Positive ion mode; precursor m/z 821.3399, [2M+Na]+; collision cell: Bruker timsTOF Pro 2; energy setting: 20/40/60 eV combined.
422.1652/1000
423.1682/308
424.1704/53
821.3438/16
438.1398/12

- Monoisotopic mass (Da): 399.1758
- Neutral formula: C22H23F2N3O2
